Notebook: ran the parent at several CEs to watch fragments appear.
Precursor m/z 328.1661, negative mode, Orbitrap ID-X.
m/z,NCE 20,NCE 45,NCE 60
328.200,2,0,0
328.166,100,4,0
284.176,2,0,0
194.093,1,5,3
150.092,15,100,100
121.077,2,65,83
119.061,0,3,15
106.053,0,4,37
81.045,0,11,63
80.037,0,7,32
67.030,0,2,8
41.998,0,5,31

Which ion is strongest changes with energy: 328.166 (C18H22N3O3-) at the low end, 150.092 (C9H12NO-) at the high end.
- The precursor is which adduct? [M-H]-
- Major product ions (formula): 150.092 C9H12NO-; 121.077 C7H9N2-; 119.061 C7H7N2-; 106.053 C6H6N2-; 81.045 C4H5N2-; 80.037 C4H4N2-; 41.998 CNO-
- Neutral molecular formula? C18H23N3O3
- Top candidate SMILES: Cn1cncc1C1CN(C(=O)C2CC3C=CC2CC3)CC1C(=O)O
